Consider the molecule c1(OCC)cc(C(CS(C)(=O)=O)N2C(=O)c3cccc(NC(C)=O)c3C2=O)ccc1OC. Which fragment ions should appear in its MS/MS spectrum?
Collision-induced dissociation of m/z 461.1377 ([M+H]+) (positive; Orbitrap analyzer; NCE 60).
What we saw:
strong (>30%): 135.0437 150.0671 178.0985
medium (5-30%): 107.0487
weak (<5%): 163.0498 188.0577
